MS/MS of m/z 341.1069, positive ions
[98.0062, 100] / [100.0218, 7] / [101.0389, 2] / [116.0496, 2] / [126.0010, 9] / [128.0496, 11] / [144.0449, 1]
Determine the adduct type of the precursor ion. [M+H]+. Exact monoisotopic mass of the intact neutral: 340.0994. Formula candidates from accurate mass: C17H16N4O2S (+0.7 ppm), C16H18ClFN2O3 (+1.8 ppm), C14H17FN4O3S (-2.7 ppm), C16H21Cl2F3 (+7.0 ppm), C12H14F2N8S (-10.0 ppm); 89 CHNOPSFCl formulas within 10 ppm. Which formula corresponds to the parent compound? C17H16N4O2S. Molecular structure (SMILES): CCNC(=O)c1cc(NC(=O)c2cnc(C)s2)nc2ccccc12. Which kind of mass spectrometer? Bruker timsTOF Pro 2. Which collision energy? 60 eV. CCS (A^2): 185.0.
